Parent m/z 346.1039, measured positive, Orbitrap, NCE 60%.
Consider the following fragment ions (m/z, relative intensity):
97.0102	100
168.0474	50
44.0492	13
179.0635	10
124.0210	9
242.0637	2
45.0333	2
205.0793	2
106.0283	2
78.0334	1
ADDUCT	[M+H]+
PRECURSOR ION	C17H20N3OS2+
FORMULA	C17H19N3OS2
RDBE	10
SMILES	Cc1nn(CCNC(=O)Cc2ccsc2)c(C)c1-c1cccs1
